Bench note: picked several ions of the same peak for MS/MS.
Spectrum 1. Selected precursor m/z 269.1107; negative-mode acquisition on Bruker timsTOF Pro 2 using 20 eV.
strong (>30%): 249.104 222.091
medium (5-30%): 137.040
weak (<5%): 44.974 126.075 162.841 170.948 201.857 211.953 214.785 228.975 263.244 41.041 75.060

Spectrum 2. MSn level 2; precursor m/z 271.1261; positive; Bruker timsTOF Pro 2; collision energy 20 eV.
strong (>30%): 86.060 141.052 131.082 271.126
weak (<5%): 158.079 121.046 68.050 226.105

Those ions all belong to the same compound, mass 270.1180 from 269.1107 as [M-H]-; 270.1188 from 271.1261 as [M+H]+.
Question: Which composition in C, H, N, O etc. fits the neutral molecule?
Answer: C13H16F2N2O2
Question: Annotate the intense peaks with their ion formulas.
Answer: from the [M-H]- precursor, 249.104 C13H14FN2O2-
Question: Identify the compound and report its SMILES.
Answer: CC(NC(=O)C1CC(O)CN1)c1ccc(F)cc1F
